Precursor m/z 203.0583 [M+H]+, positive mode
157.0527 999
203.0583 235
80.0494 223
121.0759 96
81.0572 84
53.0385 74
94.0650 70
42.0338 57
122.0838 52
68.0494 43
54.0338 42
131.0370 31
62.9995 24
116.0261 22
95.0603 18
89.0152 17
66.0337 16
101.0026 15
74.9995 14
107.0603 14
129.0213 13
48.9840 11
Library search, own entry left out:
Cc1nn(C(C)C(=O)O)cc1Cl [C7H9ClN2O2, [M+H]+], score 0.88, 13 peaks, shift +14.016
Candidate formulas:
C8H11ClN2O2 (+0.6 ppm), C7H11N2O3P (+1.5 ppm), C6H7FN4O3 (+4.0 ppm)
Q: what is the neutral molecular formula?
C8H11ClN2O2
Main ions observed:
157.0527 C7H10ClN2+, 121.0759 C7H9N2+, 80.0494 C5H6N+
Structural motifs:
carboxylic acid, pyrazole, aryl chloride
Top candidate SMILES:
Cc1nn(C(C)C(=O)O)c(C)c1Cl
Which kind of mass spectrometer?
Orbitrap ID-X, MSn scans merged into one pseudo-MS2
Collision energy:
merged NCE 20/30/40/60
